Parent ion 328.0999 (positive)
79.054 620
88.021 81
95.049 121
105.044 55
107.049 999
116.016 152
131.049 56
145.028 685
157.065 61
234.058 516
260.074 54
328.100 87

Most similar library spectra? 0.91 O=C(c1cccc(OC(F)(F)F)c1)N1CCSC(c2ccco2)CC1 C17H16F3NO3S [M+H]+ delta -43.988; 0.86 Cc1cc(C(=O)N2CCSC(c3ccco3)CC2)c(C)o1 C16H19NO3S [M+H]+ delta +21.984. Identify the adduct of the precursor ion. [M+H]+. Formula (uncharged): C18H17NO3S. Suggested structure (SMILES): O=C(c1cc2ccccc2o1)N1CCSC(c2ccco2)CC1. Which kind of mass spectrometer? Orbitrap ID-X. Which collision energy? merged NCE 15/20/60.
